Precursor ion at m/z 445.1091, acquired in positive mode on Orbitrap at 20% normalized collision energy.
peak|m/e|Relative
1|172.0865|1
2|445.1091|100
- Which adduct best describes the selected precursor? [M+H]+
- What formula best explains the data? C21H21ClN4O3S
- Give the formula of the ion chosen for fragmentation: C21H22ClN4O3S+
- Candidate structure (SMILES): c1cc(-c2ccccc2)nnc1N1CCN(S(=O)(=O)c2cc(Cl)ccc2OC)CC1
